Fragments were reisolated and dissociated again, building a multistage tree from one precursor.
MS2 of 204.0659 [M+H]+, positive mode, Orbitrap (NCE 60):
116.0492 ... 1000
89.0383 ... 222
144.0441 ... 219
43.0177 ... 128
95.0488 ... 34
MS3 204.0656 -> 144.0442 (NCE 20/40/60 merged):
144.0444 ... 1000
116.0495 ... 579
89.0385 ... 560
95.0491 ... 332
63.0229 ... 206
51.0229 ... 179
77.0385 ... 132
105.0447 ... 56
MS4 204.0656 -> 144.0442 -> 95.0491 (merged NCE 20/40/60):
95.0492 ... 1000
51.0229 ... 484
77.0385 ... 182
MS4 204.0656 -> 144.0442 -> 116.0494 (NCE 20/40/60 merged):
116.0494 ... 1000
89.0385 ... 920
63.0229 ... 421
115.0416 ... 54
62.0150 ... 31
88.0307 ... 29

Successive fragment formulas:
C11H10NO3+ -(C2H4O2)-> C9H6NO+ -(CO)-> C8H6N+
formula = C11H9NO3
smiles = Cc1oc(-c2ccccc2)nc1C(=O)O
